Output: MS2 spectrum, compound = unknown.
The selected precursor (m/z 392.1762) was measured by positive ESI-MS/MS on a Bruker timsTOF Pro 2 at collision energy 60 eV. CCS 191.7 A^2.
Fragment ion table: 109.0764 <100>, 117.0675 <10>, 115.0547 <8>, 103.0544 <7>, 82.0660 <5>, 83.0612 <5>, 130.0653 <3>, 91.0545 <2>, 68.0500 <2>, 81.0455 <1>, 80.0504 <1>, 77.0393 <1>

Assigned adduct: [M+H]+. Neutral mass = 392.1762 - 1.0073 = 391.1689 Da.
Formula: C18H25N5O3S, +2.8 ppm, RDBE 9 (one of 97 candidates at 10 ppm).
Assign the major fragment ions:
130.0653 C9H8N+, loss of C9H18N4O3S
115.0547 C9H7+, loss of C9H19N5O3S
109.0764 C6H9N2+, loss of C12H17N3O3S
103.0544 C8H7+, loss of C10H19N5O3S
83.0612 C4H7N2+, loss of C14H19N3O3S
Fragment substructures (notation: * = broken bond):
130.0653 *c1cccc2c1CCN(*)C2
109.0764 *C(C)c1ccn(C)n1
83.0612 *c1ccn(C)n1
The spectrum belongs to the C18H25N5O3S compound CC(NC(=O)N1CCc2c(cccc2S(=O)(=O)N(C)C)C1)c1ccn(C)n1.
